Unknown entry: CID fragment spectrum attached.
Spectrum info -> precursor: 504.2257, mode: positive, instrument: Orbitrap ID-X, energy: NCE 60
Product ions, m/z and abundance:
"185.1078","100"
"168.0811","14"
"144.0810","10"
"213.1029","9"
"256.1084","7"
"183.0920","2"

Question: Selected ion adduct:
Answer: [M+H]+
Question: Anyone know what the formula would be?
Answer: C27H29N5O5
Question: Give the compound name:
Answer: Scequinadoline I
Question: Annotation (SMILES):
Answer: CC(C)C1(O)NC(=O)C(CC2(O)c3ccccc3N3C(=O)C(C)(C)NC32)n2c1nc1ccccc1c2=O
